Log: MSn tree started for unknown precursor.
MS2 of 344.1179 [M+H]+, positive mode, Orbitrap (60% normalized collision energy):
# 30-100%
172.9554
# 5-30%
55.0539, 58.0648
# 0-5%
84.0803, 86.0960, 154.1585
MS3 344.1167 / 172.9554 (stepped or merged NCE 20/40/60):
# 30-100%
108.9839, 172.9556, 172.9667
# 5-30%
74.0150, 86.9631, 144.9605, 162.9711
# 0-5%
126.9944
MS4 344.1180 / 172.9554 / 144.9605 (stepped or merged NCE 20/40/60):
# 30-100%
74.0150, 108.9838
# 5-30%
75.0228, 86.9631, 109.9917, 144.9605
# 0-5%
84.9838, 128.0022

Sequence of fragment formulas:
C17H24Cl2NO2+, minus C10H21NO gives C7H3Cl2O+, minus CO gives C6H3Cl2+
formula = C17H23Cl2NO2
smiles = CC(CN1C(C)CCCC1C)OC(=O)c1ccc(Cl)cc1Cl
